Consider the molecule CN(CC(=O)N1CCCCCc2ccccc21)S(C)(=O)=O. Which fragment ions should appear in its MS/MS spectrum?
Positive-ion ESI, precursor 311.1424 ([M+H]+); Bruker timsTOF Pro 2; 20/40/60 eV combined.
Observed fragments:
91.0546:6 106.0657:22 118.0657:6 122.0276:58 124.0245:4 130.0659:3 134.0607:11 162.1284:18 174.1284:3 190.1235:46 233.1654:23 268.1008:32 270.0985:2 311.1432:100
CCS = 167.7
